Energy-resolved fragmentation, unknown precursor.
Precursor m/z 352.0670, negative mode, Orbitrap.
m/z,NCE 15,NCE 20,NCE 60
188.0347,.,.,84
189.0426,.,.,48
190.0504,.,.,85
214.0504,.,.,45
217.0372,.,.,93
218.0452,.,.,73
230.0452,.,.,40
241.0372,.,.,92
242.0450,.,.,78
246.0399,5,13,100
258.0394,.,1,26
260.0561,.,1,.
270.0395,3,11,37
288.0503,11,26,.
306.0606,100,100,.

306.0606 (C14H12NO7-) dominates at low energy and 246.0399 (C12H8NO5-) at high energy.
Ion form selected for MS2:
[M+HCOO]-
Give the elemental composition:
C14H13NO7
Structural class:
Quinolines and derivatives / Benzoquinolines
Which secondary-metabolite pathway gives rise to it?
Alkaloids; Tyrosine alkaloids; Amarylidaceae alkaloids
Structure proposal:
OC1C=C2c3cc4c(c(O)c3C(=O)NC2C(O)C1O)OCO4
Identified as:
Narciclasine
